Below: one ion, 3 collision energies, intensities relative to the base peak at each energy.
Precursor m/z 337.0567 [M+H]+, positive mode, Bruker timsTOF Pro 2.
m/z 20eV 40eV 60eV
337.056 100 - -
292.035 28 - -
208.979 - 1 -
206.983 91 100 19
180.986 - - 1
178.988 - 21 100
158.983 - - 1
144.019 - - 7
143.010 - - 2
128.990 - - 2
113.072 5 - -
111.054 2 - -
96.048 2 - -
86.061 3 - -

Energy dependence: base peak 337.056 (C13H13ClF3N2O3+) at low CE -> 178.988 (C7H3ClF3+) at high CE.
Q: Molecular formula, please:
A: C13H12ClF3N2O3
Q: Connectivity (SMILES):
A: c1c(C(=O)N2CCC(O)(C(N)=O)C2)ccc(Cl)c1C(F)(F)F
Q: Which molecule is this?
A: 1-[4-chloro-3-(trifluoromethyl)benzoyl]-3-hydroxypyrrolidine-3-carboxamide
